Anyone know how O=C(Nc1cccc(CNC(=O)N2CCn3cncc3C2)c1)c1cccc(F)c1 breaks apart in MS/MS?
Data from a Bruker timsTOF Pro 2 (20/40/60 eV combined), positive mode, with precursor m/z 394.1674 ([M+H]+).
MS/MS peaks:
Major (> 30 %) | 124.087 / 394.168
Moderate (5–30 %) | 81.045 / 95.029 / 123.024 / 132.045 / 228.082
Minor (≤ 5 %) | 95.060 / 97.076 / 150.067
Ion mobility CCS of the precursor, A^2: 188.9
